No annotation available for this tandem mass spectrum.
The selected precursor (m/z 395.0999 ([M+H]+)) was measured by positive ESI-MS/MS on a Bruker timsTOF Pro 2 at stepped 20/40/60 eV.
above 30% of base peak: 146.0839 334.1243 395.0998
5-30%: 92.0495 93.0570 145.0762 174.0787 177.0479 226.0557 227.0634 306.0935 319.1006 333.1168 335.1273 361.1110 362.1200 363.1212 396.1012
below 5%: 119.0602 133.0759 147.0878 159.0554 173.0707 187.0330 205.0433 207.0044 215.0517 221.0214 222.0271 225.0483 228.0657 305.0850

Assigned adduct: [M+H]+. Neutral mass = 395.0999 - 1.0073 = 394.0926 Da.
Of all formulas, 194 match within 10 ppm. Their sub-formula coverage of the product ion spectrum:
C20H18N4OS2 +1.1 ppm, 81%
C12H14N10O4S +1.5 ppm, 83%
C10H16F2N10OS2 +2.1 ppm, 82%
Both C20H18N4OS2 and C12H14N10O4S annotate the same product ions, yet the formula is C20H18N4OS2 (+1.1 ppm, RDBE 14).
Key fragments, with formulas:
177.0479 C9H9N2S+, loss of C11H10N2OS
174.0787 C10H10N2O+, loss of C10H9N2S2
173.0707 C10H9N2O+, loss of C10H10N2S2
146.0839 C9H10N2+, loss of C11H9N2OS2
145.0762 C9H9N2+, loss of C11H10N2OS2
Q: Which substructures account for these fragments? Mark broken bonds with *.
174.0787 *Cc1cc(=O)n2cc(C)ccc2n1
173.0707 *Cc1cc(=O)n2cc(C)ccc2n1
Best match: Cc1ccc2nc(CSc3ncnc4sc5c(c34)CCCC5)cc(=O)n2c1 [C20H18N4OS2]
